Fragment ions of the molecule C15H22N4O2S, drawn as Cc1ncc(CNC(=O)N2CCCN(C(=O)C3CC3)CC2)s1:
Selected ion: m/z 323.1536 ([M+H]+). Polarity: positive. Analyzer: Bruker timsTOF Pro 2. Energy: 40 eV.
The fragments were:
70.9958 5
101.1079 24
112.0221 100
126.0918 10
127.0874 50
155.0278 13
169.1342 7
195.1140 9
CCS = 167.5
